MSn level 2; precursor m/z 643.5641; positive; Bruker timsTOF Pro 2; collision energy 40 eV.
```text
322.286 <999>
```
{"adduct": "[2M+H]+", "formula": "C19H35N3O"}
